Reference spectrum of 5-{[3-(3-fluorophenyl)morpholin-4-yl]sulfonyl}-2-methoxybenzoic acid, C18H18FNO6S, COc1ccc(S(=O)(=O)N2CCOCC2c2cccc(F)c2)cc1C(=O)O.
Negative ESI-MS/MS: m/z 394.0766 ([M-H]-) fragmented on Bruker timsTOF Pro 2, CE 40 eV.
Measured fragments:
• 139.9935 : 100
• 244.0450 : 57
• 320.0738 : 11
• 180.0824 : 11
• 107.0494 : 8
• 76.0312 : 6
• 95.0295 : 6
• 137.0404 : 5
• 171.0124 : 4
• 64.9692 : 3
• 84.0448 : 3
• 256.1137 : 2
